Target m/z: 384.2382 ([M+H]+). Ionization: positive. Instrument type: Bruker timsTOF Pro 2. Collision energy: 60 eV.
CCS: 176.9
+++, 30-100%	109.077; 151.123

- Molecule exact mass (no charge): 383.2297
- Empirical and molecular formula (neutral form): C19H28F3N5
- Main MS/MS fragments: 151.123 C9H15N2+, 109.077 C6H9N2+
- Lost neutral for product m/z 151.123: C10H14F3N3
- Structure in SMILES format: c1(C(F)(F)F)cn2c(n1)CCC(CN(C)Cc1c(C)nn(CCC)c1C)C2
